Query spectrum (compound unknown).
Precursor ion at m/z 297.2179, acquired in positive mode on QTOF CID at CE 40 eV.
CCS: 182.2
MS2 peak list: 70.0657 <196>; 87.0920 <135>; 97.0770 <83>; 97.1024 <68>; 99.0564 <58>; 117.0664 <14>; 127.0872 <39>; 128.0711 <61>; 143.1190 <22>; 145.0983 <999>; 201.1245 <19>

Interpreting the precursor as [M+H]+ gives M = 297.2179 - 1.0073, i.e. 296.2106 Da.
Against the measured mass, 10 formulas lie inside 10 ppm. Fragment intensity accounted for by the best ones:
C9H28N8OS -0.2 ppm, 86%
C16H28N2O3 +2.1 ppm, 100%
C10H29N6O2P +5.6 ppm, 86%
C14H25FN6 -6.2 ppm, 37%
C9H25FN8O2 +7.3 ppm, 86%
Assigned: C16H28N2O3; ppm error +2.1; rings + double bonds 4.
How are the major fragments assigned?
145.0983 C6H13N2O2+, loss of C10H16O
128.0711 C6H10NO2+, loss of C10H19NO
127.0872 C6H11N2O+, loss of C10H18O2
97.1024 C7H13+, loss of C9H16N2O3
97.0770 C5H9N2+, loss of C11H20O3
87.0920 C4H11N2+, loss of C12H18O3
70.0657 C4H8N+, loss of C12H21NO3; pyrrolinium (proline/pyrrolidine immonium)
Candidate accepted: CCC(=O)N1CCC(NC(=O)COC2CCCC(C)C2)C1, C16H28N2O3.
